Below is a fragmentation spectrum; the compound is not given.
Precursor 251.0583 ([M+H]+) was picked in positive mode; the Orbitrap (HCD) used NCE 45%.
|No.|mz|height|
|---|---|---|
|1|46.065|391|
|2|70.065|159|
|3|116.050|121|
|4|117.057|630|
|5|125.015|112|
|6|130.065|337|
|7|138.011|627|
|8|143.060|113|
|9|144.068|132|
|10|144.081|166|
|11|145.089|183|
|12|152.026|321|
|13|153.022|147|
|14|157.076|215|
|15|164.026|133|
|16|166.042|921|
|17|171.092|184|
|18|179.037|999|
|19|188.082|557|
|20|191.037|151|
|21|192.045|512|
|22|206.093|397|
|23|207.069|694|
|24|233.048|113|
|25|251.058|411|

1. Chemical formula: C12H11ClN2O2
2. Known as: 1-(2-chlorophenyl)-5-ethyl-1H-pyrazole-4-carboxylic acid
3. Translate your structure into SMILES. CCc1c(C(=O)O)cnn1-c1ccccc1Cl
